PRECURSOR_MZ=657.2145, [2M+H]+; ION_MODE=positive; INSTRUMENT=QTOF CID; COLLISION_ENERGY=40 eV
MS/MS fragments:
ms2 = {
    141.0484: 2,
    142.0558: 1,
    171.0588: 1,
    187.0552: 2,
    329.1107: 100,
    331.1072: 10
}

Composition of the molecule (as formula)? C13H20N4O2S2. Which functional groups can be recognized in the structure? sulfonamide; imidazole; thiazole. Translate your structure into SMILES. s1cc(C(C)C)nc1NS(=O)(=O)c1cn(CC(C)C)cn1.
